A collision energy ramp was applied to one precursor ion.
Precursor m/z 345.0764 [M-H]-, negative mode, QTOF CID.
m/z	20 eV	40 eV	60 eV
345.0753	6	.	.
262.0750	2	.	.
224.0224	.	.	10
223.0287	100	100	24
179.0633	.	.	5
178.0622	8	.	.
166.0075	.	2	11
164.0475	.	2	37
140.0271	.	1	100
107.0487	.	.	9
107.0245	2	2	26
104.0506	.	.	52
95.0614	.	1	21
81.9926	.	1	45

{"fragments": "166.0075 C8H5ClNO-, 140.0271 C7H7ClN-, 107.0245 C5H3N2O-, 104.0506 C7H6N-, 95.0614 C5H7N2-", "formula": "C16H15ClN4O3", "smiles": "CCn1cc(C#N)c(=O)n(CC(=O)Nc2ccc(C)cc2Cl)c1=O"}
